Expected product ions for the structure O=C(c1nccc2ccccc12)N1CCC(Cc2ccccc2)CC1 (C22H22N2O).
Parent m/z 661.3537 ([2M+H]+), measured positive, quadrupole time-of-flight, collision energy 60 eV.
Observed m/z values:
strong (>30%): 128.0502 331.1810
medium (5-30%): 156.0451
CCS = 263.6
